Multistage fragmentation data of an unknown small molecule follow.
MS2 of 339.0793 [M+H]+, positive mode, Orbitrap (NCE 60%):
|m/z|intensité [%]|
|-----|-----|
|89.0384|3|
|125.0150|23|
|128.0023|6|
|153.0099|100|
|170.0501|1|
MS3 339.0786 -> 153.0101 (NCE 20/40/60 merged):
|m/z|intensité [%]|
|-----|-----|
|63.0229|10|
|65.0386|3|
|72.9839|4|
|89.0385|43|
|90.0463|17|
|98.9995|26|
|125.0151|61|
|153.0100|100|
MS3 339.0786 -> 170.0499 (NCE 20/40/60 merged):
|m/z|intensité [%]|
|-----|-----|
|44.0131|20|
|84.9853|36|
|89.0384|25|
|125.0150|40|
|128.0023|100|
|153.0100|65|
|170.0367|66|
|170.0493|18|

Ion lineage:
C13H16ClN6OS+ -(C5H10N6S)-> C8H6ClO+
C13H16ClN6OS+ -(C8H8ClNO)-> C5H8N5S+
{"formula": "C13H15ClN6OS", "smiles": "CCCn1nnc(NC(=S)NC(=O)c2ccc(C)cc2Cl)n1"}
